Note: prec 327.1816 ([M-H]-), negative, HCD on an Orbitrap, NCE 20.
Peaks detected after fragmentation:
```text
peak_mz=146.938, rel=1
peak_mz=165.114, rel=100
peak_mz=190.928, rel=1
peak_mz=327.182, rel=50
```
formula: C18H24N4O2
name: 3-(4-METHOXYPHENYL)-1-[3-(5-METHYL-4H-1,2,4-TRIAZOL-3-YL)PIPERIDIN-1-YL]PROPAN-1-ONE
smiles: COc1ccc(CCC(=O)N2CCCC(c3n[nH]c(C)n3)C2)cc1
